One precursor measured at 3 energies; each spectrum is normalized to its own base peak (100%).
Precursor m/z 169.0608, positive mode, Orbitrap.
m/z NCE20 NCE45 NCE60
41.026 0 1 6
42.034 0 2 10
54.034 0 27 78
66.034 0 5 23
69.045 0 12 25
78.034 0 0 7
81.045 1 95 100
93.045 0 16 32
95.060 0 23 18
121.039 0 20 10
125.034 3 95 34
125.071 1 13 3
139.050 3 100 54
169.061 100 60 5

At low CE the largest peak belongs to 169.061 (C7H9N2O3+); by high CE, 81.045 (C4H5N2+) is largest.
What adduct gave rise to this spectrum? [M+H]+. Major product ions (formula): 139.050 C6H7N2O2+, 125.071 C6H9N2O+, 125.034 C5H5N2O2+, 121.039 C6H5N2O+, 95.060 C5H7N2+, 93.045 C5H5N2+, 81.045 C4H5N2+, 69.045 C3H5N2+. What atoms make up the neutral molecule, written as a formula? C7H8N2O3. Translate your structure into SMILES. c1nc2n(c1C(=O)O)CCOC2.
